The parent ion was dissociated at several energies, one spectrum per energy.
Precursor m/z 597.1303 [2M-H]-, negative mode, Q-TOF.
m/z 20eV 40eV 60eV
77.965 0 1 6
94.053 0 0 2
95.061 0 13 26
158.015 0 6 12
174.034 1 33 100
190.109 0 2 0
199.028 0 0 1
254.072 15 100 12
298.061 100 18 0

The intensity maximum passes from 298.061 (C10H12N5O4S-) at low energy to 174.034 (C5H8N3O2S-) at high energy.
{"fragments": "298.061 C10H12N5O4S-, 174.034 C5H8N3O2S-, 95.061 C5H7N2-", "formula": "C10H13N5O4S", "smiles": "Cc1n[nH]c(C)c1S(=O)(=O)Nc1cc(C(=O)O)n(C)n1"}
